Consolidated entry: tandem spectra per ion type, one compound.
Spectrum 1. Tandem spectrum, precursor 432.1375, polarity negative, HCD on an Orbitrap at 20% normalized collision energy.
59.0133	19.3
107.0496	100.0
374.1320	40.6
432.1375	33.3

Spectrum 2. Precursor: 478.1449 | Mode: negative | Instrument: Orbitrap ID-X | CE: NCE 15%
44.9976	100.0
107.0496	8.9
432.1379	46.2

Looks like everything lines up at 433.1448 from 432.1375 as [M-H]-, 433.1467 from 478.1449 as [M+HCOO]- neutral.
Question: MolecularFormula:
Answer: C24H23N3O3S
Question: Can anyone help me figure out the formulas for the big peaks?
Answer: from the [M+HCOO]- precursor, 432.1379 C24H22N3O3S-, 107.0496 C7H7O-
Question: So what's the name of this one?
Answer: N-[(6-ETHYL-5-OXO-5,6-DIHYDROPYRIDO[2,3-B][1,5]BENZOTHIAZEPIN-9-YL)METHYL]-2-(3-METHYLPHENOXY)ACETAMIDE
Question: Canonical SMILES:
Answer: CCN1C(=O)c2cccnc2Sc2cc(CNC(=O)COc3cccc(C)c3)ccc21
